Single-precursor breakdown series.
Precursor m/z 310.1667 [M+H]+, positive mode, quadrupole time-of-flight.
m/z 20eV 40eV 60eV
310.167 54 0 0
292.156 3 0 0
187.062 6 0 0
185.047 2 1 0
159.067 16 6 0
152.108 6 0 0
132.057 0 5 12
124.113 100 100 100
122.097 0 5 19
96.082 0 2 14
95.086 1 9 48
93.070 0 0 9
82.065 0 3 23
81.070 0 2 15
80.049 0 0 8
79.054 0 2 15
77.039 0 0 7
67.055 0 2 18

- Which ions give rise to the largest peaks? 159.067 C8H7N4+, 132.057 C7H6N3+, 124.113 C8H14N+, 122.097 C8H12N+, 96.082 C6H10N+, 95.086 C7H11+, 82.065 C5H8N+, 81.070 C6H9+
- Which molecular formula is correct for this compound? C17H19N5O
- Best-matching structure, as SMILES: c1cn2cncc2cc1-c1noc(C23CCCCC2NCC3)n1
- Proper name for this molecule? rac-(3aR,7aS)-3a-(3-{imidazo[1,5-a]pyridin-7-yl}-1,2,4-oxadiazol-5-yl)-octahydro-1H-indole
